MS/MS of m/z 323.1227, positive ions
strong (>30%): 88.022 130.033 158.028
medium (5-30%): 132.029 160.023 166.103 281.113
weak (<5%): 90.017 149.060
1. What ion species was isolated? [M+H]+
2. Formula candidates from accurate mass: C14H13F3N6 (+0.1 ppm), C10H18F4N2O5 (+0.7 ppm), C16H19FN2O2S (+0.9 ppm), C9H19FN8S2 (-1.2 ppm); 60 CHNOPSFCl formulas within 10 ppm
3. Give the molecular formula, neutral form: C16H19FN2O2S
4. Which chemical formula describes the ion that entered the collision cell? C16H20FN2O2S+
5. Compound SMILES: CC(=O)N1CSCC1C(=O)N1CCc2cc(F)ccc2C1C
6. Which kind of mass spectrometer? Bruker timsTOF Pro 2
7. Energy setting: 20 eV
8. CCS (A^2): 170.3
